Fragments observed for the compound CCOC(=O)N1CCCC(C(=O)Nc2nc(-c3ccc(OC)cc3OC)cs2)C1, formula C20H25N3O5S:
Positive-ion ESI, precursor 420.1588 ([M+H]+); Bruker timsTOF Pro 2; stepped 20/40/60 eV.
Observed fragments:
30-100% | 420.1600 263.0492 237.0697
5-30% | 374.1172 249.0698 248.0253 222.0464 195.0473 180.0243 156.1026 128.0712 84.0808
0-5% | 265.0470 239.0673 234.0459 210.0585 205.0167 164.0291 163.0638 112.1125
CCS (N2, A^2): 198.1
